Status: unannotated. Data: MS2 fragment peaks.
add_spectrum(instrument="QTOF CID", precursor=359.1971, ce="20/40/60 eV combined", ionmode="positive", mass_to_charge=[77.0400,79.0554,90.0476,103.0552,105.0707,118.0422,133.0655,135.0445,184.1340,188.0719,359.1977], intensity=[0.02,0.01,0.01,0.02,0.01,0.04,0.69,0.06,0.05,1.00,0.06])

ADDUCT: [M+H]+
FORMULA: C20H26N2O4
SMILES: C1COCCC12COCCN(Cc1ncc(-c3ccc(OC)cc3)o1)C2
